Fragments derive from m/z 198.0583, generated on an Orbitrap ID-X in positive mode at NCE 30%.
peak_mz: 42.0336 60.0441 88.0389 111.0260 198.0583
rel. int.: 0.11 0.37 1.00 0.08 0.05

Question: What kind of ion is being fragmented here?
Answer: [M+H]+
Question: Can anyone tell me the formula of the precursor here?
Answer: C9H12NO2S+
Question: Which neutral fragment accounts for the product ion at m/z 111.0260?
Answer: C3H5NO2
Question: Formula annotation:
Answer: C9H11NO2S
Question: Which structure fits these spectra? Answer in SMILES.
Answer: c1cc2c(s1)CCN(CC(=O)O)C2
